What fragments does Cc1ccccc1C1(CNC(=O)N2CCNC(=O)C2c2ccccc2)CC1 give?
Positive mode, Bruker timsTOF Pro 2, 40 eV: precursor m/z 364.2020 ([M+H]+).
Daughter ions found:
105.0705	21	C8H9+
106.0659	97	C7H8N+
117.0704	49	C9H9+
145.1016	30	C11H13+
149.1077	50	C9H13N2+
157.0764	44	C10H9N2+
175.0872	55	C10H11N2O+
185.0713	100	C11H9N2O+
